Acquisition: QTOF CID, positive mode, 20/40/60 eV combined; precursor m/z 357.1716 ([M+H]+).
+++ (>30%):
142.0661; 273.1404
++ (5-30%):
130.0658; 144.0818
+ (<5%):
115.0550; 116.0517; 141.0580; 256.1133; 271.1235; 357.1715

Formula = C22H20N4O
Precursor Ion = C22H21N4O+
Fragments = 273.1404 C19H17N2+, 256.1133 C19H14N+, 144.0818 C10H10N+, 142.0661 C10H8N+, 130.0658 C9H8N+, 115.0550 C9H7+
Smiles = Cc1nnc(C2Cc3ccccc3CN2Cc2cccc3cccnc23)o1
